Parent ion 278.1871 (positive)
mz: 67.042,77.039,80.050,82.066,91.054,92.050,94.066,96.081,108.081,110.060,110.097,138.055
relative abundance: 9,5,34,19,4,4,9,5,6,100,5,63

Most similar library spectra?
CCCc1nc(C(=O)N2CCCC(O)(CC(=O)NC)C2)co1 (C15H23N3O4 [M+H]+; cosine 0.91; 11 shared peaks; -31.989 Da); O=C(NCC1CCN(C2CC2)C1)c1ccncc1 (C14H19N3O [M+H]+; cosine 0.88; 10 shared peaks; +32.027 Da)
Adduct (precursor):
[M+H]+
Monoisotopic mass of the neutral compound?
277.1790
What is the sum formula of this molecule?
C15H23N3O2
Label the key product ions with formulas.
138.055 C7H8NO2+; 110.060 C6H8NO+; 108.081 C7H10N+; 94.066 C6H8N+; 82.066 C5H8N+; 80.050 C5H6N+; 77.039 C6H5+; 67.042 C4H5N+
Structure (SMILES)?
C12CCN(C(=O)c3coc(CCC)n3)CCC1CNC2
Which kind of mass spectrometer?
Bruker timsTOF Pro 2
CE:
60 eV
